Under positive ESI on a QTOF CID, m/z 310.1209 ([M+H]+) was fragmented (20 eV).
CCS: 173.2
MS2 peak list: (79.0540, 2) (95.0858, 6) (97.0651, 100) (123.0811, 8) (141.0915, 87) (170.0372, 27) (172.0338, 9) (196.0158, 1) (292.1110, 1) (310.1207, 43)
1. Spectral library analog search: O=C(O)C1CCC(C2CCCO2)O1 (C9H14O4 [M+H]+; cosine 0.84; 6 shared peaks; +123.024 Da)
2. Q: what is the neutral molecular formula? C16H20ClNO3
3. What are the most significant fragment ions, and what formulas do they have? 170.0372 C8H9ClNO+, 141.0915 C8H13O2+, 123.0811 C8H11O+, 97.0651 C6H9O+, 95.0858 C7H11+
4. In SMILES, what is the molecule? O=C(CCC1CCCOC1)Nc1cc(Cl)cc2c1OCC2
